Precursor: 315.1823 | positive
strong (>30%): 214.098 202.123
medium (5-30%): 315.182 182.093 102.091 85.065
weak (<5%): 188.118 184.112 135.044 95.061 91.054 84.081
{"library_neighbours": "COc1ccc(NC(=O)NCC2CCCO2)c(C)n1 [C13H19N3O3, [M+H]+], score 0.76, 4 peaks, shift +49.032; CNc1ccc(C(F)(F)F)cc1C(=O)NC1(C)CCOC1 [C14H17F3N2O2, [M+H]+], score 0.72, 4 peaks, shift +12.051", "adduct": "[M+H]+", "formula": "C17H22N4O2", "smiles": "Cc1nn(-c2ccccc2)c(C)c1NC(=O)NCC1CCCO1", "instrument": "Orbitrap ID-X", "collision_energy": "30% (normalized)"}
